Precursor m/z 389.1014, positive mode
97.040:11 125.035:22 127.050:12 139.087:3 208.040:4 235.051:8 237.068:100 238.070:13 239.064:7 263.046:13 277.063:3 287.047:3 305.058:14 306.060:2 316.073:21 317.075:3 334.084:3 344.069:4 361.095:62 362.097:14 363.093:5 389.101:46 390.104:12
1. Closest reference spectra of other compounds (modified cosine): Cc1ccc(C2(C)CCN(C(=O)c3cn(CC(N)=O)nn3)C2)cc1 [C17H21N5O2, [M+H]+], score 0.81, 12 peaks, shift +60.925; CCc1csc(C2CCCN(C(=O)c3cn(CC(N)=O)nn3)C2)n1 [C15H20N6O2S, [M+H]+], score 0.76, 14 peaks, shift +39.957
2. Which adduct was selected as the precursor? [M+H]+
3. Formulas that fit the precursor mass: C14H15F3N6O2S (+3.1 ppm), C11H21F4O8P (+8.0 ppm), C20H13FN6S (+9.0 ppm); 181 CHNOPSFCl formulas within 10 ppm
4. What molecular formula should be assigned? C14H15F3N6O2S
5. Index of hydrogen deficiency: 9
6. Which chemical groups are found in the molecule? amide; piperidine; thiazole; trifluoromethyl
7. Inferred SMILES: NC(=O)Cn1cc(C(=O)N2CCCC(c3nc(C(F)(F)F)cs3)C2)nn1
8. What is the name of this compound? 2-(4-{3-[4-(trifluoromethyl)-1,3-thiazol-2-yl]piperidine-1-carbonyl}-1H-1,2,3-triazol-1-yl)acetamide
9. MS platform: Bruker timsTOF Pro 2
10. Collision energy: 20 eV
11. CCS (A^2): 181.4
